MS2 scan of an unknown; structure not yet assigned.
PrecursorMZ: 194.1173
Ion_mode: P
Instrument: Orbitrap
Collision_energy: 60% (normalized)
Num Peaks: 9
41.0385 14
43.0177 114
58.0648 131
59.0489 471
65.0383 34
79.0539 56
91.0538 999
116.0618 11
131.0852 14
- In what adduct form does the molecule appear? [M+H]+
- Best-fit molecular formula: C11H15NO2
- 2D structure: CC(C)(C(=O)O)C(N)c1ccccc1
